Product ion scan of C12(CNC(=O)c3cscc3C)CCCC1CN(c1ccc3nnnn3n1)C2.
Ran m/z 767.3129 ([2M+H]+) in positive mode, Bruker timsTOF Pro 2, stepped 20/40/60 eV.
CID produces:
m/z	norm. int.	Ion
125.0065	14	C6H5OS+
175.1238	2
187.1230	3
384.1613	100	C18H22N7OS+
